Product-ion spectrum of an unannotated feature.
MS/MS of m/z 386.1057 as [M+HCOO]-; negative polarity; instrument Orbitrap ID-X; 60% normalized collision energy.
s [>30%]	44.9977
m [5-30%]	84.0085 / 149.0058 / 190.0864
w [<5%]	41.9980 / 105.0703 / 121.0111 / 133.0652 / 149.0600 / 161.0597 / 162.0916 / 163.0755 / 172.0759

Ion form [M+HCOO]-; neutral M computed as 386.1057 - 44.9982 = 341.1075.
Mass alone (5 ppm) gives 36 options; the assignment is C19H19NO3S, error -3.1 ppm, RDBE 11.
Subformula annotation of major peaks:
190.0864 C11H12NO2-, loss of C9H8O3S
149.0058 C8H5OS-, loss of C12H15NO4
105.0703 C8H9-, loss of C12H11NO5S
84.0085 C3H2NO2-, loss of C17H18O3S
41.9980 CNO-, loss of C19H20O4S; cyanate
Confirmed: Cc1ccc(C(=O)NCC(O)c2cc(-c3ccco3)cs2)c(C)c1 (C19H19NO3S).
